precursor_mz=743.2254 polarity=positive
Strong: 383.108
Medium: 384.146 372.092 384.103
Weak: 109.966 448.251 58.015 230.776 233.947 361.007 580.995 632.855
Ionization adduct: [2M+Na]+
What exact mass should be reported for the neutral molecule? 360.1177
What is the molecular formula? C15H24N2O4S2
Canonical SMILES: CC1CN(S(=O)(=O)N2CC(CO)C(c3ccsc3)C2)CC(C)O1
Instrument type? Bruker timsTOF Pro 2
CE: 20 eV
Collision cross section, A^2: 273.3
